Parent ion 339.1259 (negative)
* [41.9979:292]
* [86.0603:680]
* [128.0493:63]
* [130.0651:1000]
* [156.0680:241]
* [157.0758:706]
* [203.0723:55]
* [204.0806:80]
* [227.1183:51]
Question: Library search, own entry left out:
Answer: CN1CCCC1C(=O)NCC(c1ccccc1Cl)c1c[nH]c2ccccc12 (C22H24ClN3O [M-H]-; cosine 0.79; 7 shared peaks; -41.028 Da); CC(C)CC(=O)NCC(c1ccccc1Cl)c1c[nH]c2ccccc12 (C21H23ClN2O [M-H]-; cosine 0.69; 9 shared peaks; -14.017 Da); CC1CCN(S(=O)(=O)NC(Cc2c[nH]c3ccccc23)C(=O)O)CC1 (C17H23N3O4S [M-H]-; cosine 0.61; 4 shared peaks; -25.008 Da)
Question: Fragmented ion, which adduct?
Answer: [M-H]-
Question: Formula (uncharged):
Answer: C20H21ClN2O
Question: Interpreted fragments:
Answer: 204.0806 C15H10N-, 203.0723 C15H9N-, 157.0758 C10H9N2-, 156.0680 C10H8N2-, 130.0651 C9H8N-, 128.0493 C9H6N-, 86.0603 C4H8NO-, 41.9979 CNO-
Question: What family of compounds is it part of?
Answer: Organoheterocyclic compounds > Indoles and derivatives > Indoles
Question: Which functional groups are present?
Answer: amide, benzene ring, indole, aryl chloride
Question: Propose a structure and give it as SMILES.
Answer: CC(C)C(=O)NCC(c1ccccc1Cl)c1c[nH]c2ccccc12
Question: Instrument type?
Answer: Orbitrap ID-X
Question: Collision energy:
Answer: 60% (normalized)
